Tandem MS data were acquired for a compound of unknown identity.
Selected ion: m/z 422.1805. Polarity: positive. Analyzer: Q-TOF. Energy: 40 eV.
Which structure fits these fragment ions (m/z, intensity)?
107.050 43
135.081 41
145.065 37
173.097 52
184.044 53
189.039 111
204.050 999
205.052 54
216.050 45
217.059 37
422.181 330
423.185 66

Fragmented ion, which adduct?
[M+H]+
Mass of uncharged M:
421.1726
Can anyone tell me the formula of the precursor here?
C20H23F3N5O2+
Top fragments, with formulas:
216.050 C7H5F3N5+; 204.050 C6H5F3N5+; 189.039 C6H4F3N4+; 173.097 C12H13O+; 107.050 C7H7O+
Deduce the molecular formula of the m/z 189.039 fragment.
C6H4F3N4+
Precursor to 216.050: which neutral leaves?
C13H18O2
What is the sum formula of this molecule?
C20H22F3N5O2
double_bond_equivalents:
11
Substructures:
benzene ring, trifluoromethyl
Structure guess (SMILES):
CCOc1ccc(C2(CNc3ccc4nnc(C(F)(F)F)n4n3)CCOCC2)cc1
